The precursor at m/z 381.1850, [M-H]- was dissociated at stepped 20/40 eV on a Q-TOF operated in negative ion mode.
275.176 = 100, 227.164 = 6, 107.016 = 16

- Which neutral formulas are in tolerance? C19H30N2O4S (-0.9 ppm), C14H31ClN6O2S (+1.3 ppm), C20H23FN6O (+1.4 ppm), C19H33ClF2OS (+3.7 ppm), C19H31ClN4S (-9.2 ppm); 69 CHNOPSFCl formulas within 10 ppm
- Formula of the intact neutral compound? C19H30N2O4S
- Assign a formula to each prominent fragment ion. 275.176 C16H23N2O2-; 107.016 C3H7O2S-
- Anyone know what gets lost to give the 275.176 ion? C3H6O2S
- Substructures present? amide; methoxy; sulfonamide; benzene ring; pyrrolidine
- Annotated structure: CCCS(=O)(=O)N1CCCC1C(=O)NCC(C)(C)c1ccc(OC)cc1
- Name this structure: N-[2-(4-methoxyphenyl)-2-methylpropyl]-1-(propane-1-sulfonyl)pyrrolidine-2-carboxamide
